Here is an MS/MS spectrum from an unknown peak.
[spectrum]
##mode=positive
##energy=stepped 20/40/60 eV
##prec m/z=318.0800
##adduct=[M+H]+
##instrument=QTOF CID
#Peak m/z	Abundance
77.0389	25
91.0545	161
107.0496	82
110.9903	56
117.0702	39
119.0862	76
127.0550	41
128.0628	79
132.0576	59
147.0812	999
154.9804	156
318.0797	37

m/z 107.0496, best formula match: C7H7O+. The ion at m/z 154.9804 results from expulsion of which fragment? C10H13NO. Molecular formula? C16H15NO4S. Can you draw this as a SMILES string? N(CCc1ccc2c(c1)CCO2)C(=O)c1ccc(C(=O)O)s1. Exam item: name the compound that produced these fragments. 5-{[2-(2,3-dihydro-1-benzofuran-5-yl)ethyl]carbamoyl}thiophene-2-carboxylic acid.
